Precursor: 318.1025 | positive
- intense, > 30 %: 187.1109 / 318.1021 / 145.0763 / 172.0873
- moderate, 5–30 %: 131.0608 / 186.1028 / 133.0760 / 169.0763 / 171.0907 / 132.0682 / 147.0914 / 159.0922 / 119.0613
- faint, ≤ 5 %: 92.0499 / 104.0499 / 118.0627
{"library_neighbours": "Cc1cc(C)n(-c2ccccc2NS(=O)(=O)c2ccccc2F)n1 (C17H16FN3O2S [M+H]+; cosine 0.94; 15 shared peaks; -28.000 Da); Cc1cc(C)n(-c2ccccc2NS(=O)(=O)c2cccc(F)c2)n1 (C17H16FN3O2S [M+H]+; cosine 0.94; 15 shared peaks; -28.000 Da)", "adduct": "[M+H]+", "neutral_mass": "317.0946", "formula": "C14H15N5O2S", "fragments": "186.1028 C11H12N3+; 172.0873 C10H10N3+; 169.0763 C11H9N2+; 159.0922 C10H11N2+; 92.0499 C6H6N+", "groups": "aniline nitrogen; sulfonamide; benzene ring; pyrazole", "smiles": "Cc1cc(C)n(-c2ccccc2NS(=O)(=O)c2cn[nH]c2)n1", "name": "N-[2-(3,5-dimethyl-1H-pyrazol-1-yl)phenyl]-1H-pyrazole-4-sulfonamide", "instrument": "Bruker timsTOF Pro 2", "collision_energy": "stepped 20/40/60 eV", "ccs": "167.3"}
